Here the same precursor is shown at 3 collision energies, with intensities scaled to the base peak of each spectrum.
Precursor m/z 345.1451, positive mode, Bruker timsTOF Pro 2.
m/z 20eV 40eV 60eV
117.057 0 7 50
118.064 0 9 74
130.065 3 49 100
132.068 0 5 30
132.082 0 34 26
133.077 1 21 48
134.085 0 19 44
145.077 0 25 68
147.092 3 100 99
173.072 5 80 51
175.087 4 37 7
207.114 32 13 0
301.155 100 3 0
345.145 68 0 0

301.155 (C17H21N2O3+) dominates at low energy and 130.065 (C9H8N+) at high energy.
{"adduct": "[M+H]+", "fragments": "301.155 C17H21N2O3+; 207.114 C11H15N2O2+; 175.087 C10H11N2O+; 173.072 C10H9N2O+; 147.092 C9H11N2+; 145.077 C9H9N2+; 134.085 C8H10N2+; 133.077 C8H9N2+", "formula": "C18H20N2O5", "name": "1-{[1-(2-methoxyacetyl)-2,3-dihydro-1H-indol-4-yl]carbamoyl}cyclopent-3-ene-1-carboxylic acid", "smiles": "O=C(Nc1cccc2c1CCN2C(=O)COC)C1(C(=O)O)CC=CC1"}
